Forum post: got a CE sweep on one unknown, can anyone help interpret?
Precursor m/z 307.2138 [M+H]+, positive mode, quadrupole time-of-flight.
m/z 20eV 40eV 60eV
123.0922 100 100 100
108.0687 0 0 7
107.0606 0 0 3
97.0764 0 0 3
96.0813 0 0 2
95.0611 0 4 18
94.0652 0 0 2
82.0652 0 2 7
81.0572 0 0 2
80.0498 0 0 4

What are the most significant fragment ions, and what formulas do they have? 123.0922 C7H11N2+, 95.0611 C5H7N2+. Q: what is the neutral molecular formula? C16H26N4O2. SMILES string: CCc1nn(C)cc1CN1CCN(C(=O)C2CCCO2)CC1. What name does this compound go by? 1-[(3-ethyl-1-methyl-1H-pyrazol-4-yl)methyl]-4-(oxolane-2-carbonyl)piperazine.
